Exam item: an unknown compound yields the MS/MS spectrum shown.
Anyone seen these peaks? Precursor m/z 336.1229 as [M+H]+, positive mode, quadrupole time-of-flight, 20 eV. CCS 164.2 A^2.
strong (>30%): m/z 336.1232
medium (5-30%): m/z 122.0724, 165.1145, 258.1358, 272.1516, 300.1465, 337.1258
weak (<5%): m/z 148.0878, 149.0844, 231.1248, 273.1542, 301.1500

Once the [M+H]+ adduct is accounted for, M = 336.1229 - 1.0073 = 335.1156 Da.
68 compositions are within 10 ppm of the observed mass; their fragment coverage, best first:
C7H20Cl2FN9O +1.3 ppm, 81%
C15H18ClN5O2 +2.2 ppm, 81%
C13H23ClN3O3P -2.8 ppm, 81%
C15H26ClNOS2 +3.5 ppm, 81%
Tied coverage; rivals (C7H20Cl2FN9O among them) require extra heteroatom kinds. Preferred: C15H18ClN5O2, +2.2 ppm, RDBE 9.
Sub-formulas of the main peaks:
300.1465 C15H18N5O2+, loss of hydrogen chloride (ClH)
272.1516 C14H18N5O+, loss of CHClO
258.1358 C13H16N5O+, loss of C2H3ClO
148.0878 C8H10N3+, loss of C7H9ClN2O2
Substructure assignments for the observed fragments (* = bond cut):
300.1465 *c1onc(C)c1CCC(=O)N1CCN(c2ncccn2)CC1
148.0878 *CCN(CC*)c1ncccn1
The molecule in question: 3-(5-chloro-3-methyl-1,2-oxazol-4-yl)-1-[4-(pyrimidin-2-yl)piperazin-1-yl]propan-1-one (C15H18ClN5O2), SMILES Cc1noc(Cl)c1CCC(=O)N1CCN(c2ncccn2)CC1.
